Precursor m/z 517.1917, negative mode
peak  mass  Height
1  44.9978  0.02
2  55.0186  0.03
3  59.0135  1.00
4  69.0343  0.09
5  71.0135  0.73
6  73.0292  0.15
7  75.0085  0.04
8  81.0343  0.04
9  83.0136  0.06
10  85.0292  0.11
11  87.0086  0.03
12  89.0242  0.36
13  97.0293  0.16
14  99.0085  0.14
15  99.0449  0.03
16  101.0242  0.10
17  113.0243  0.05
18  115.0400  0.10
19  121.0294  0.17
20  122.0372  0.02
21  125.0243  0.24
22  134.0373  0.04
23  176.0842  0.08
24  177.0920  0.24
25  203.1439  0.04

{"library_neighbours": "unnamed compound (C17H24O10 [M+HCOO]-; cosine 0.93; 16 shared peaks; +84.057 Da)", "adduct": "[M+HCOO]-", "formula": "C22H32O11", "fragments": "89.0242 C3H5O3-, 71.0135 C3H3O2-, 59.0135 C2H3O2-", "smiles": "Oc1ccc(OC2OC(COC3OCC(O)(CO)C3O)C(O)C(O)C2O)cc1CC=C(C)C", "instrument": "Orbitrap ID-X", "collision_energy": "NCE 60"}
